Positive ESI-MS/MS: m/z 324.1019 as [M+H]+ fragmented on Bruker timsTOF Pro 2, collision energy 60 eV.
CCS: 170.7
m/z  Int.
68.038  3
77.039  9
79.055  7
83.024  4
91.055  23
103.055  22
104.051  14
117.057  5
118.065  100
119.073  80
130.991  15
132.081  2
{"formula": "C14H17N3O4S", "rdbe": "8", "groups": "carboxylic acid, sulfonamide, benzene ring, pyrazole", "smiles": "c1cccc(CC(NS(=O)(=O)c2ccnn2CC)C(=O)O)c1"}
